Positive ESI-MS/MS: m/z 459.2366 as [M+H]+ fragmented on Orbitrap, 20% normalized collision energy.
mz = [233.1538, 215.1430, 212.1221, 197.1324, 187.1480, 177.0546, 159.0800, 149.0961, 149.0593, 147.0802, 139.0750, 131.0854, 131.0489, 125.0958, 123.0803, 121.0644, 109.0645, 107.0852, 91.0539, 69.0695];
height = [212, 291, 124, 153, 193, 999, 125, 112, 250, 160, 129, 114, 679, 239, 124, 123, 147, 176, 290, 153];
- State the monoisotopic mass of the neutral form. 458.2305
- Looking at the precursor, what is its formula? C26H35O7+
- What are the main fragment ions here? 233.1538 C15H21O2+; 215.1430 C15H19O+; 187.1480 C14H19+; 177.0546 C10H9O3+; 149.0593 C9H9O2+; 131.0489 C9H7O+; 125.0958 C8H13O+; 91.0539 C7H7+
- The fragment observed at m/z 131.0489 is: C9H7O+
- Loss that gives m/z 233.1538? C11H14O5
- Class-specific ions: 69.0695 = prenyl cation
- What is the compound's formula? C26H34O7
- Number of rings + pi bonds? 10
- Superclass/class: Fatty acids and conjugates
- What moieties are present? carboxylic acid; ester; methoxy; epoxide; prenyl
- Compound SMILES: COC1C(OC(=O)C=CC=CC=CC=CC(=O)O)CCC2(CO2)C1C1(C)OC1CC=C(C)C
- Putative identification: fumagillin
